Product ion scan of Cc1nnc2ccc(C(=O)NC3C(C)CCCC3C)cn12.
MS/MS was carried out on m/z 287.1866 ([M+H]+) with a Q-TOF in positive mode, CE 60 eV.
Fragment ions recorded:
MAJOR, > 30 %: m/z 81.0451 93.0455 108.0562 132.0568 [C7H6N3+] 177.0776 [C8H9N4O+]
MODERATE, 5–30 %: m/z 105.0449 119.0244 134.0718 [C7H8N3+]
